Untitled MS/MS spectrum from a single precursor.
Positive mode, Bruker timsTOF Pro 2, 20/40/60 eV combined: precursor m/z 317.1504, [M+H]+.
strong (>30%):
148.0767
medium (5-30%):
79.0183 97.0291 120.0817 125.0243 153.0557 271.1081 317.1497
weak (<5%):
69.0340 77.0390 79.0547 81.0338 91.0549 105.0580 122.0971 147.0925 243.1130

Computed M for [M+H]+: 317.1504 - 1.0073 = 316.1431
45 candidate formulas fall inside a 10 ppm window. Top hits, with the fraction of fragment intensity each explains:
C17H20N2O4 +2.6 ppm, 100%
C15H22F2N2OS +3.3 ppm, 94%
C12H21ClN6O2 +5.3 ppm, 100%
C11H21N6O3P +5.8 ppm, 100%
C10H17FN8O3 +7.5 ppm, 100%
Coverage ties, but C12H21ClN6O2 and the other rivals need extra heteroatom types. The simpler C17H20N2O4 is right (+2.6 ppm; RDBE 9).
Identify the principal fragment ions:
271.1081 C15H15N2O3+, loss of ethanol (C2H6O)
153.0557 C8H9O3+, loss of C9H12N2O
148.0767 C9H10NO+, loss of C8H11NO3
125.0243 C6H5O3+, loss of C11H16N2O
120.0817 C8H10N+, loss of C9H11NO4
97.0291 C5H5O2+, loss of C12H16N2O2
79.0183 C5H3O+, loss of C12H18N2O3
Annotation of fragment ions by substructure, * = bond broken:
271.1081 *C(=O)c1ccc(CNC(=O)c2ccc(N(C)C)cc2)o1
153.0557 *Cc1ccc(C(=O)OCC)o1
148.0767 *C(=O)c1ccc(N(C)C)cc1
120.0817 *c1ccc(N(C)C)cc1
Pretty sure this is CCOC(=O)c1ccc(CNC(=O)c2ccc(N(C)C)cc2)o1 - formula checks out as C17H20N2O4.
